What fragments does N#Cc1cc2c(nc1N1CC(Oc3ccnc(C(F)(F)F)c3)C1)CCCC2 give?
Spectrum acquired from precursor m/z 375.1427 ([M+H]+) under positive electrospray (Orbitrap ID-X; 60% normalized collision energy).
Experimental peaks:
130.0653 (rel. 6) [C9H8N+]
131.0605 (rel. 4) [C8H7N2+]
132.0809 (rel. 4) [C9H10N+]
140.0496 (rel. 3) [C10H6N+]
142.0527 (rel. 4) [C9H6N2+]
157.0762 (rel. 10) [C10H9N2+]
158.0714 (rel. 6) [C9H8N3+]
159.0918 (rel. 6) [C10H11N2+]
175.0869 (rel. 8)
176.0321 (rel. 2) [C7H5F3NO+]
182.0415 (rel. 7) [C9H6F2NO+]
184.0872 (rel. 10) [C11H10N3+]
186.1028 (rel. 100) [C11H12N3+]
198.1028 (rel. 6) [C12H12N3+]
212.1185 (rel. 9) [C13H14N3+]
